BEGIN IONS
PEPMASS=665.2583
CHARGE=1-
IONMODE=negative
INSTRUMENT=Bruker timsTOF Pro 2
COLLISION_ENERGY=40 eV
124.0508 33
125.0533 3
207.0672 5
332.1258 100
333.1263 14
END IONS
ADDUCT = [2M-H]-
FORMULA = C16H19N3O5
FRAGMENTS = 332.1258 C16H18N3O5-, 124.0508 C5H6N3O-
SMILES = COc1ccc(C(CC(=O)O)NC(=O)c2ccnn2C)cc1OC
